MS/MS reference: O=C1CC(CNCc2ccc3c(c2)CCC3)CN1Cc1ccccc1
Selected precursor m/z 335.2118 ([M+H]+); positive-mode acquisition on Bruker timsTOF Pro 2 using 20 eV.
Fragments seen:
Product m/z|Rel. Int.
131.086|1.00
205.134|0.14
335.212|0.07
